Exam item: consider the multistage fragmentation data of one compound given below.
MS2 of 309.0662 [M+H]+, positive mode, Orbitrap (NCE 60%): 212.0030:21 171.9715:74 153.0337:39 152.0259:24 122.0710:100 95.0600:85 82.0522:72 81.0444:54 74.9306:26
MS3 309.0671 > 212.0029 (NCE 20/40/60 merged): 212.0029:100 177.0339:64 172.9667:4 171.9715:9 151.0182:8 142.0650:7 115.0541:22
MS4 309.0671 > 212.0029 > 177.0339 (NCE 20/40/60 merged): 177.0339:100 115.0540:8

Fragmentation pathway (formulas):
C14H15Cl2N4+ -(C4H7N3)-> C10H8Cl2N+ -(Cl)-> C10H8ClN+
1. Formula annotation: C14H14Cl2N4
2. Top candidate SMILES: Clc1ccc(N2CCN(c3cnccn3)CC2)cc1Cl
